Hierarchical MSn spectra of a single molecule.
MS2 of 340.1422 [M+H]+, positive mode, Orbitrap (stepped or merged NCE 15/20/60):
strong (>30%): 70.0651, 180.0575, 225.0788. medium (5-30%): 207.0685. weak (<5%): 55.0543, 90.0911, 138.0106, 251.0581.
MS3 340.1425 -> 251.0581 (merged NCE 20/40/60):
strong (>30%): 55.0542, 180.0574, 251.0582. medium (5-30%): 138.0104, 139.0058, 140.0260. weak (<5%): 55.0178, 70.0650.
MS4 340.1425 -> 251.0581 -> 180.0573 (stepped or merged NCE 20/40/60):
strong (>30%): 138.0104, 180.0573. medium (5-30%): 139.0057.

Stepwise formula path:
C16H23ClN3O3+ -(C4H11NO)-> C12H12ClN2O2+ -(C2HNO2)-> C10H11ClN+
Q: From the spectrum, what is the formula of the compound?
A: C16H22ClN3O3
Q: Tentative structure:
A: CCC(CO)NC(=O)NC1CCCN(c2ccccc2Cl)C1=O
